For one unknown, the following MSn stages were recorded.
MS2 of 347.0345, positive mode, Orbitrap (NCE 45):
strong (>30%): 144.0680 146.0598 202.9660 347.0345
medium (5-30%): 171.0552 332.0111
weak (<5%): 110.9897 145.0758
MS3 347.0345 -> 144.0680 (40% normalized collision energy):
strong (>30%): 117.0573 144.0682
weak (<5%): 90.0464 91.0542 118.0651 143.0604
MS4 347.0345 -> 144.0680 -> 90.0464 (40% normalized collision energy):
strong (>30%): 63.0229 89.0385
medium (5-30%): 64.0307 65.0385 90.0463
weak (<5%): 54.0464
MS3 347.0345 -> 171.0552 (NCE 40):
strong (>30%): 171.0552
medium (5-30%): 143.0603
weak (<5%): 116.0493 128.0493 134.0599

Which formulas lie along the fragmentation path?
C17H13Cl2N2O2+ -(C8H5Cl2O2)-> C9H8N2+ -(C2H2N2)-> C7H6+
C17H13Cl2N2O2+ -(C7H6Cl2O)-> C10H7N2O+
ADDUCT	[M+H]+
FORMULA	C17H12Cl2N2O2
SMILES	COc1c(Cl)cc(C(=O)Nc2cccc3ncccc23)cc1Cl
NAME	3,5-dichloro-4-methoxy-N-(5-quinolinyl)benzamide
